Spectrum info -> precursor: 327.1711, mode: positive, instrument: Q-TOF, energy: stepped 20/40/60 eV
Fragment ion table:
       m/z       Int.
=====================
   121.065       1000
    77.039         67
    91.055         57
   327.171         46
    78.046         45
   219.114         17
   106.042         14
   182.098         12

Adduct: [M+H]+
Precursor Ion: C19H23N2O3+
Diagnostic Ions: 121.065 = methoxybenzyl, 91.055 = benzyl/tropylium, 77.039 = phenyl
Formula: C19H22N2O3
Smiles: c1ccc2c(c1)OC(CNC(=O)N(C)Cc1ccc(OC)cc1)C2
Name: 3-[(2,3-dihydro-1-benzofuran-2-yl)methyl]-1-[(4-methoxyphenyl)methyl]-1-methylurea
